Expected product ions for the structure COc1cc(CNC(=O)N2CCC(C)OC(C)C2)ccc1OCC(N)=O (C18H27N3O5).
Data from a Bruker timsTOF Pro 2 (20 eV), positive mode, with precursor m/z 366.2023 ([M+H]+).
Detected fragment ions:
88.076:11 114.056:6 130.123:100 137.061:17 156.103:38 182.082:3 185.129:8 194.082:89 366.204:8
